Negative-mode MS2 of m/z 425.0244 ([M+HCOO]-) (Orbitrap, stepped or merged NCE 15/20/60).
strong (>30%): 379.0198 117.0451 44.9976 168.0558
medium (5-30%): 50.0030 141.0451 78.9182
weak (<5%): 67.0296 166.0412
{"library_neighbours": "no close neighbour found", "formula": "C18H13BrN4O", "fragments": "379.0198 C18H12BrN4O-, 168.0558 C10H6N3-, 141.0451 C9H5N2-, 78.9182 Br-, 50.0030 C3N-", "diagnostic_ions": "78.9182 = bromide", "groups": "amide, nitrile, benzene ring, imidazole, aryl bromide", "smiles": "c1cc(C#N)ccc1-n1cnc(C(=O)Nc2ccc(Br)c(C)c2)c1"}
